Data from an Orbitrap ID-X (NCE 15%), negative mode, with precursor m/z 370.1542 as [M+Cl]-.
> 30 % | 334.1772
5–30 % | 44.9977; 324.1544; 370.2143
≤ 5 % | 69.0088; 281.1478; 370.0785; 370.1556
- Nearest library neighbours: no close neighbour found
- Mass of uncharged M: 335.1845
- Best-fit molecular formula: C17H25N3O4
- Note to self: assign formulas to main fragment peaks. 334.1772 C17H24N3O4-
- Molecular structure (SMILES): Cc1c(NC(=O)C(C)N2CCCC(C(C)O)C2)cccc1[N+](=O)[O-]
